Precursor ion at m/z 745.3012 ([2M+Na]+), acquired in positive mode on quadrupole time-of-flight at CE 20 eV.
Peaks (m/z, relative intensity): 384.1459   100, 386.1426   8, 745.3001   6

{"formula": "C19H24ClN3O2", "precursor_ion": "C38H48Cl2N6NaO4+"}
